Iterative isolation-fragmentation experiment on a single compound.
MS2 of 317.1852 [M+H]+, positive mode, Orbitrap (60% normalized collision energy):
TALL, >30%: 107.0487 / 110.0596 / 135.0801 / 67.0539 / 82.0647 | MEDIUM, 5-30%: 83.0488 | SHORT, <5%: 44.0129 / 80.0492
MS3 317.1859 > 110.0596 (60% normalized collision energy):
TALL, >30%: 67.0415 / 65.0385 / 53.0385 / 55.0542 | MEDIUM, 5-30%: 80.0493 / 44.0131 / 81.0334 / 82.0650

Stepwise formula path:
C18H25N2O3+ -(C12H17NO2)-> C6H8NO+
1. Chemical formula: C18H24N2O3
2. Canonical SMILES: CCOc1ccc(CC(=O)NCC(c2ccco2)N(C)C)cc1
